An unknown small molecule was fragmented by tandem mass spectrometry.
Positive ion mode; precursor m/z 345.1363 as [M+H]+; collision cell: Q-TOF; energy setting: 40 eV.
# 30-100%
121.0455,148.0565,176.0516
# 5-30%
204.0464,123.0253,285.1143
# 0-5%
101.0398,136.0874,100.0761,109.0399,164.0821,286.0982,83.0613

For [M+H]+ the neutral molecule weighs 345.1363 - 1.0073 = 344.1290.
formula_candidates=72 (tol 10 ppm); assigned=C17H17FN4O3; error=+1.6 ppm; rdbe=11
Taking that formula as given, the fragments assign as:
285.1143 C15H14FN4O+, loss of C2H4O2
176.0516 C10H7FNO+, loss of C7H11N3O2
148.0565 C9H7FN+, loss of C8H11N3O3
Which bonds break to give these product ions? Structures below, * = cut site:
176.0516 *Cc1coc(-c2ccc(F)cc2)n1
What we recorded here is N-[2-(5-{[2-(4-fluorophenyl)-1,3-oxazol-4-yl]methyl}-1,2,4-oxadiazol-3-yl)propan-2-yl]acetamide, with formula C17H17FN4O3 and SMILES CC(=O)NC(C)(C)c1noc(Cc2coc(-c3ccc(F)cc3)n2)n1.
